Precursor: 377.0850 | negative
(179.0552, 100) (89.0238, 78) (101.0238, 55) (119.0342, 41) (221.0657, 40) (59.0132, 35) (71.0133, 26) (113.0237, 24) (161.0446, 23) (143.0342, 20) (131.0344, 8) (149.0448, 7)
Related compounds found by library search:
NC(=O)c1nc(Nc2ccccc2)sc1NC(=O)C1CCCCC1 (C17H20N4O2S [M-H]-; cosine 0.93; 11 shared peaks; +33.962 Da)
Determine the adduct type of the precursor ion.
[M+Cl]-
Which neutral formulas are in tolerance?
C12H22O11 (-1.8 ppm), C14H22ClF3N2S (+3.4 ppm), C9H22N6O4S2 (+3.5 ppm); 33 CHNOPSFCl formulas within 5 ppm
So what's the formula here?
C12H22O11
Substructure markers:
113.0237 = hexuronic-acid or hexose ring fragment; 59.0132 = acetate or sugar cross-ring ion
Class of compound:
Organic oxygen compounds / Organooxygen compounds
What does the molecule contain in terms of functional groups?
alcohol, glycoside
Molecular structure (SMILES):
OCC1OC(OCC2OC(O)(CO)C(O)C2O)C(O)C(O)C1O
Instrument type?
Orbitrap ID-X
Collision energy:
NCE 30
